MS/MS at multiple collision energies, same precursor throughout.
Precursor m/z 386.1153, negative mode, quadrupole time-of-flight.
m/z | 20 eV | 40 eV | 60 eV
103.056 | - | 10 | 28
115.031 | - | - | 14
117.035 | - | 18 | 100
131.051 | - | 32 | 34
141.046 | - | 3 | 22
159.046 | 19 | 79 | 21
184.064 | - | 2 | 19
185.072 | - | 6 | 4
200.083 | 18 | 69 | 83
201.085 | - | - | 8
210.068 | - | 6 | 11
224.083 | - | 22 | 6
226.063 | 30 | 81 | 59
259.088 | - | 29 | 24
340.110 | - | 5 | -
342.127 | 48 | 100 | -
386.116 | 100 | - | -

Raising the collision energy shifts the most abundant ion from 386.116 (C22H16N3O4-) to 117.035 (C8H5O-).
Adduct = [M-H]-
Fragments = 342.127 C21H16N3O2-; 226.063 C12H8N3O2-; 210.068 C12H8N3O-; 200.083 C11H10N3O-; 184.064 C11H8N2O-; 159.046 C10H7O2-; 141.046 C9H5N2-; 131.051 C9H7O-
Formula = C22H17N3O4
Smiles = Cc1cc(=O)[nH]c(-c2cccc(NC(=O)c3c(C)c4ccccc4oc3=O)c2)n1
